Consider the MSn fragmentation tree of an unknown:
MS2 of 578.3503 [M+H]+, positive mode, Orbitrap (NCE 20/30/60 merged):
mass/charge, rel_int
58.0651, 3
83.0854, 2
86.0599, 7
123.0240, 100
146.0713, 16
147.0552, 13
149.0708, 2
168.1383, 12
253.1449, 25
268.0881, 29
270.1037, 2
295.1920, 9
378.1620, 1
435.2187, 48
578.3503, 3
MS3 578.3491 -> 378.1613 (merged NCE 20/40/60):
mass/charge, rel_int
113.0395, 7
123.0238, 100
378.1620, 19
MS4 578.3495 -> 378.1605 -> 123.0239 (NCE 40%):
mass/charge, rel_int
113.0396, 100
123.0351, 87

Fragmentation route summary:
C33H45FN5O3+ -(C11H24N2O)-> C22H21FN3O2+
Formula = C33H44FN5O3
Smiles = CC(C)NC(=O)C1CCC(n2c(NC(=O)c3ccc(F)cc3)nc3ccc(CN4CCC(C(C)(C)O)CC4)cc32)CC1
Name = Belizatinib
